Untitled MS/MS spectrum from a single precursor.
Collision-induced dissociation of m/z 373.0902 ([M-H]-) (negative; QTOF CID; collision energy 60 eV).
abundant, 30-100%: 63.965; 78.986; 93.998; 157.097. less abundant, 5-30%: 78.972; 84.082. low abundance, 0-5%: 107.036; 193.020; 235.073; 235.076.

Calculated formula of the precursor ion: C15H21N2O5S2-. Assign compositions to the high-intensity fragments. 157.097 C7H13N2O2-, 93.998 CH4NO2S-, 84.082 C5H10N-, 78.986 CH3O2S-, 78.972 HNO2S-. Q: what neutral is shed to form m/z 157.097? C8H8O3S2. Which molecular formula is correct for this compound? C15H22N2O5S2. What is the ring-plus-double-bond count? 6. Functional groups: carboxylic acid; amide; sulfonamide; piperidine; thiophene. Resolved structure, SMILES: CC(C(=O)N(CC(=O)O)C1CCN(S(C)(=O)=O)CC1)c1cccs1.
